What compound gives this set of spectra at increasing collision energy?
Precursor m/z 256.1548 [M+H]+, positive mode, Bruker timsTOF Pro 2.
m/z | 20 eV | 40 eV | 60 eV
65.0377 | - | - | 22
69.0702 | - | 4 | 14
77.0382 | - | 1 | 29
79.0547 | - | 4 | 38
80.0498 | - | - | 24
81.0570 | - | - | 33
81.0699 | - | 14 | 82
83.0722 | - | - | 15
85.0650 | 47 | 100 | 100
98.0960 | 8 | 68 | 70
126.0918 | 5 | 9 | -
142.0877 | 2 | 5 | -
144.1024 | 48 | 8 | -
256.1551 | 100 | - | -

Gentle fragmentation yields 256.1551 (C13H22NO4+) as the main ion, while stronger fragmentation makes 85.0650 (C5H9O+) the main ion.
Question: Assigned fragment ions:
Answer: 144.1024 C7H14NO2+, 98.0960 C6H12N+, 85.0650 C5H9O+, 83.0722 C5H9N+, 81.0699 C6H9+, 81.0570 C5H7N+, 80.0498 C5H6N+, 79.0547 C6H7+
Question: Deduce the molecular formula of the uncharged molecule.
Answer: C13H21NO4
Question: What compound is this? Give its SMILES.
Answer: CC1CCOC1C(=O)N1CC(C)C(C)(C(=O)O)C1
